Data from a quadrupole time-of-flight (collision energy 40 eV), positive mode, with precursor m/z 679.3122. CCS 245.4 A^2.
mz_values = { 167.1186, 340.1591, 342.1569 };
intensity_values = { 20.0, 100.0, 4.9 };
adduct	[2M+H]+
neutral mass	339.1514
formula	C17H23ClFN3O
